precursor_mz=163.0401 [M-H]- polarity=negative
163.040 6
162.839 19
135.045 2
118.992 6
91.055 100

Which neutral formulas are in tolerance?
C9H8O3 (+0.2 ppm), C7H10F2S (+1.5 ppm)
Which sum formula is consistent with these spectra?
C9H8O3
What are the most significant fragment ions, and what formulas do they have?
91.055 C7H7-
Ring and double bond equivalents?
6
MS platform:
Orbitrap ID-X
CE:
NCE 15%
